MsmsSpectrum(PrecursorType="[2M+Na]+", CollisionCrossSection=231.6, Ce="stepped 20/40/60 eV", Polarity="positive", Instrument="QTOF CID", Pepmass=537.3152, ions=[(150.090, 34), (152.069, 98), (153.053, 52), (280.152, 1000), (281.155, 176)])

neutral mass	257.1627
fragments	280.152 C13H23NNaO4+; 152.069 C6H11NNaO2+; 150.090 C7H13NNaO+
formula	C13H23NO4
groups	carboxylic acid; amide
smiles	CC(C)(NC(=O)COCC1CC1)C(C)(C)C(=O)O
